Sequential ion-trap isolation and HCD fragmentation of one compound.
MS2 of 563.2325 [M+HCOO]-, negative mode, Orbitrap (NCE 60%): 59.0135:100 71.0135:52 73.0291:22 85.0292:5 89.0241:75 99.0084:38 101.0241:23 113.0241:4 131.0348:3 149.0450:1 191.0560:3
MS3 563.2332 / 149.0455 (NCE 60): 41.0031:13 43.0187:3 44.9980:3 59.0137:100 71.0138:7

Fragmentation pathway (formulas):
C25H39O14-, minus C20H30O9 gives C5H9O5-
{"formula": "C24H38O12", "smiles": "C(C)(=O)C=C=C1C(C)(C)CC(O)CC1(C)OC1OC(COC2OCC(O)(CO)C2O)C(O)C(O)C1O"}
